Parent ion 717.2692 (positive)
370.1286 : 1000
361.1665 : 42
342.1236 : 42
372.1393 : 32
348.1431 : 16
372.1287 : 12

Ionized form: [2M+Na]+. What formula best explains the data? C16H18FN5O3. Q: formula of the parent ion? C32H36F2N10NaO6+. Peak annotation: 370.1286 C16H18FN5NaO3+. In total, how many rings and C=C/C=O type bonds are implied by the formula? 10. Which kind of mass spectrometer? Bruker timsTOF Pro 2. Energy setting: 20 eV. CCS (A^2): 258.1.
